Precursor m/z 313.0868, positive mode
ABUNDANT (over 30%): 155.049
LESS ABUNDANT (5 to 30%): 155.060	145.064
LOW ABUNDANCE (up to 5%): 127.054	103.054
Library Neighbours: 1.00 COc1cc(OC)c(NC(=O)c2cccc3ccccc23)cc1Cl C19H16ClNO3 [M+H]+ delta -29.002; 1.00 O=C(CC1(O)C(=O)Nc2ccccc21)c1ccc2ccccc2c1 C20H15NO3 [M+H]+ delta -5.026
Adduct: [M+H]+
Formula: C14H12N6OS
Groups: amide, benzene ring
Smiles: n1c(NC(=S)NC(=O)c2cccc3ccccc23)nnn1C
Name: N-[(2-methyltetrazol-5-yl)carbamothioyl]naphthalene-1-carboxamide
Instrument: Orbitrap ID-X
Collision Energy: stepped or merged NCE 15/20/60
